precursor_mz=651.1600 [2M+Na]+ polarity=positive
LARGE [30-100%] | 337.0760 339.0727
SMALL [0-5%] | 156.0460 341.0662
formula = C14H19ClN2O2S
smiles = O=C(NCCc1ccccc1Cl)NCC1(O)CCSC1
name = 1-[2-(2-chlorophenyl)ethyl]-3-[(3-hydroxythiolan-3-yl)methyl]urea
instrument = Bruker timsTOF Pro 2
collision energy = 40 eV
ccs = 239.6
